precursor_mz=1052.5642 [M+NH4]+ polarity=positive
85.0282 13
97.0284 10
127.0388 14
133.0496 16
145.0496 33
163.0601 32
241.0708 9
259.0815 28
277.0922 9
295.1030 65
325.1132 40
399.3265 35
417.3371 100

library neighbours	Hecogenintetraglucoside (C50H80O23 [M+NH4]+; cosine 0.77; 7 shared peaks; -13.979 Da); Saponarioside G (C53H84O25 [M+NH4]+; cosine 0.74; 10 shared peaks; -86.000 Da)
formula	C50H82O22
class	Steroidal glycosides
smiles	CC1CCC2(OC1)OC1CC3C4CCC5CC(OC6OC(CO)C(OC7OC(COC8OCC(O)C(O)C8O)C(OC8OC(CO)C(O)C(O)C8O)C(O)C7O)C(O)C6O)CCC5(C)C4CCC3(C)C1C2C
reported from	Asparagus filicinus
instrument	Orbitrap ID-X
collision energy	20% (normalized)
